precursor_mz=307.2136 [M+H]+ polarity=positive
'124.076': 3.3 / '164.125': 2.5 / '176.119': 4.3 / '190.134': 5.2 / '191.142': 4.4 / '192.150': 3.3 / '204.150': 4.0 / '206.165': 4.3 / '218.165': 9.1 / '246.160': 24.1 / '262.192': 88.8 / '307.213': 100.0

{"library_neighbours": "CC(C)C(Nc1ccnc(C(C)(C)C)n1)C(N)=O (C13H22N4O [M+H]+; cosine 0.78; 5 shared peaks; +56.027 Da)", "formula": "C16H26N4O2", "fragments": "262.192 C15H24N3O+, 246.160 C14H20N3O+, 218.165 C13H20N3+, 206.165 C12H20N3+, 190.134 C11H16N3+", "smiles": "CC(C)c1cc(N2CCCC(O)(C(N)=O)C2)nc(C(C)C)n1", "instrument": "Bruker timsTOF Pro 2", "collision_energy": "stepped 20/40/60 eV", "ccs": "175.2"}
